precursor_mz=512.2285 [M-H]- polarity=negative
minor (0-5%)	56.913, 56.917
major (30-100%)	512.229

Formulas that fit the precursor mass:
C20H40Cl2F3N3O4 (+1.9 ppm), C21H32F5N5O4 (-3.3 ppm), C29H31N5O4 (-3.6 ppm); 116 CHNOPSFCl formulas within 5 ppm
Formula:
C29H31N5O4
Formula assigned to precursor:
C29H30N5O4-
Instrument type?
Orbitrap ID-X
Collision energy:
NCE 20%
